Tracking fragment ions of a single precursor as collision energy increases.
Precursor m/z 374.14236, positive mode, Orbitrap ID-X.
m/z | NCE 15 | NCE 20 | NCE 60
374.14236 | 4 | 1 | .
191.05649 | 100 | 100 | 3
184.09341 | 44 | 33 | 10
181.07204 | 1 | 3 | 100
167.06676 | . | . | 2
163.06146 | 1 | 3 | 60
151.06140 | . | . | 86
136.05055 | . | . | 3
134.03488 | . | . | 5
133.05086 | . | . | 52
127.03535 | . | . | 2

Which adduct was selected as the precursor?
[M+H]+
Formula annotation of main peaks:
191.05649 C8H7N4O2+; 184.09341 C10H12F2N+; 163.06146 C7H7N4O+; 151.06140 C6H7N4O+; 133.05086 C6H5N4+
Based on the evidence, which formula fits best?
C18H17F2N5O2
Top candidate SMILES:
Cn1ncc2c(=O)n(CC(=O)N3CCC(c4c(F)cccc4F)C3)cnc21
